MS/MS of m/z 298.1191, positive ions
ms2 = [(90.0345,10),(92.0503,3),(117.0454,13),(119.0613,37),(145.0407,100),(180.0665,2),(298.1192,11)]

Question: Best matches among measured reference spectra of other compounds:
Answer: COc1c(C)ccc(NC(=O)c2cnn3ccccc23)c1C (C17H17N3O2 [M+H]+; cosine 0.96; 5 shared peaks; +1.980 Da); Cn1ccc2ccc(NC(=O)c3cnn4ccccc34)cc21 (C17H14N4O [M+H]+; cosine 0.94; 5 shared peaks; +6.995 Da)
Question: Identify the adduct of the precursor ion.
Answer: [M+H]+
Question: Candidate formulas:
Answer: C16H15N3O3 (+1.6 ppm), C11H16ClN7O (+4.5 ppm), C9H12FN9O2 (+6.8 ppm); 33 CHNOPSFCl formulas within 10 ppm
Question: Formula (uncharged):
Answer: C16H15N3O3
Question: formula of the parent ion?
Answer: C16H16N3O3+
Question: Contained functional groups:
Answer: amide, methoxy, benzene ring, pyridine, pyrazole
Question: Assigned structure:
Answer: COc1cc(NC(=O)c2cnn3ccccc23)cc(OC)c1
Question: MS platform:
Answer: Bruker timsTOF Pro 2
Question: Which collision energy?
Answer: stepped 20/40/60 eV
Question: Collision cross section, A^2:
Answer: 171.1
